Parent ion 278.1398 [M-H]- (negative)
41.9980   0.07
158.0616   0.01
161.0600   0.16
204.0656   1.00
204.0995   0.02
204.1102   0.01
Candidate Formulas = C15H21NO4 (+0.1 ppm), C10H22ClN5O2 (+3.1 ppm), C16H17N5 (-4.7 ppm); 9 CHNOPSFCl formulas within 5 ppm
Formula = C15H21NO4
Groups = carboxylic acid; carbamate; benzene ring
Smiles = C(Cc1ccc(C)cc1)(NC(=O)OC(C)(C)C)C(=O)O
Instrument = Orbitrap ID-X
Collision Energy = 20% (normalized)
